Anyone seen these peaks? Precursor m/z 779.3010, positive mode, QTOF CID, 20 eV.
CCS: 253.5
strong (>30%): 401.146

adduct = [2M+Na]+
formula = C20H21F3N2O2
